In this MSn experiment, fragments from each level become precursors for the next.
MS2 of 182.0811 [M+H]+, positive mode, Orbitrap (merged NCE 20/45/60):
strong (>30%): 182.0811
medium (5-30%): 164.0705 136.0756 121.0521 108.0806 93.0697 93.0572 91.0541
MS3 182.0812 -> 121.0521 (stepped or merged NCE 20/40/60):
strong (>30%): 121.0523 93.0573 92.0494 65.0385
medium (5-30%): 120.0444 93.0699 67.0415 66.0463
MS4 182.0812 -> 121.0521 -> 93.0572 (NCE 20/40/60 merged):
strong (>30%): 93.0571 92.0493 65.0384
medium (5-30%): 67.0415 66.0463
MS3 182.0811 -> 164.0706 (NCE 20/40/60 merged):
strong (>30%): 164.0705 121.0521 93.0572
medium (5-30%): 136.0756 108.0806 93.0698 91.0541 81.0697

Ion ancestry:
C9H12NO3+ -(C2H5O2)-> C7H7NO+ -(CO)-> C6H7N+
C9H12NO3+ -(H2O)-> C9H10NO2+
Assigned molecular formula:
C9H11NO3
Structure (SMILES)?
CC(C)c1ccc(C(=O)O)c(=O)[nH]1
